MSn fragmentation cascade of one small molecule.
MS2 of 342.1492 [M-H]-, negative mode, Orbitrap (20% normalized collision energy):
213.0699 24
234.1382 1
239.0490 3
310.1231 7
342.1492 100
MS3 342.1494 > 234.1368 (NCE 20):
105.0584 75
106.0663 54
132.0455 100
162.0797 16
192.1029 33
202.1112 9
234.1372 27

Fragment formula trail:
C15H24N3O4S- -(C2H6NO2S)-> C13H18N2O2-
Question: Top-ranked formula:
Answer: C15H25N3O4S
Question: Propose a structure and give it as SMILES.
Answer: COCCCN(C)C(=O)Nc1ccc(S(=O)(=O)N(C)C)c(C)c1
